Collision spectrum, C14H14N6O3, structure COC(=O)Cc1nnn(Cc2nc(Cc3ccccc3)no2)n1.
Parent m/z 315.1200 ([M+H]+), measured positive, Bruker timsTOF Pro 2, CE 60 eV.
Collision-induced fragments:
(77.0396) 71
(89.0394) 67
(91.0551) 999
(104.0508) 277
(106.0661) 208
(116.0504) 99
(117.0579) 275
(130.0656) 61
(131.0611) 329
(132.0448) 53
(132.0689) 249
(159.0563) 88
CCS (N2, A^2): 172.1
